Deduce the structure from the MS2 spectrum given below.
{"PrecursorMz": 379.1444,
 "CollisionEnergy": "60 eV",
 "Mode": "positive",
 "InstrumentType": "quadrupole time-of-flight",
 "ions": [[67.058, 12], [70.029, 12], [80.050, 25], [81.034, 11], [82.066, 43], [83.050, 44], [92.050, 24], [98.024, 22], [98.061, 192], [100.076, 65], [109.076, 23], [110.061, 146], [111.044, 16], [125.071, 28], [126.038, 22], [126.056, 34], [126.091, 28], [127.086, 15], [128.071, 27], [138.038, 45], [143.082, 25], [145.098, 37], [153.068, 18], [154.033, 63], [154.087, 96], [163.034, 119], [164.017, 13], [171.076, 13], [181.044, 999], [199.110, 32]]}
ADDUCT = [M+H]+
FORMULA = C17H22N4O4S
SMILES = c1(C)sc2ncn(CCC(=O)N3CCC(O)(C(N)=O)CC3)c(=O)c2c1C
NAME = 1-(3-{5,6-dimethyl-4-oxo-3H,4H-thieno[2,3-d]pyrimidin-3-yl}propanoyl)-4-hydroxypiperidine-4-carboxamide
